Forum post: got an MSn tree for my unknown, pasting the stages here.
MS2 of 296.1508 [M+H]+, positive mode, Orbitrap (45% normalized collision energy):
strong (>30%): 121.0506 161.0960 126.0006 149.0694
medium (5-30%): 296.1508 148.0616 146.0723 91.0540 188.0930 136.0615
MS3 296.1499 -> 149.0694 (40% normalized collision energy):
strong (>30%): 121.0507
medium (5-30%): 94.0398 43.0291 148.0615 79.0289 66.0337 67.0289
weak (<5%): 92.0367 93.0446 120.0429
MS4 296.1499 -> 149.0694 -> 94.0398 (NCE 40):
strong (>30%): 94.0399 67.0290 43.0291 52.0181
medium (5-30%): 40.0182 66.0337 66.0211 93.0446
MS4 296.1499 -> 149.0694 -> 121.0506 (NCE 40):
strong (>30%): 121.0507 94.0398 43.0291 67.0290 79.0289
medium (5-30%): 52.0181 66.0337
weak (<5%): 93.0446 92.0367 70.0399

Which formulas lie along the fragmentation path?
C16H18N5O+ -(C10H11O)-> C6H7N5+ -(CH2N)-> C5H5N4+
formula	C16H17N5O
name	2-(4-methoxyphenyl)-1-{[1,2,4]triazolo[4,3-b]pyridazin-6-yl}pyrrolidine
smiles	n1ncn2nc(N3CCCC3c3ccc(OC)cc3)ccc12
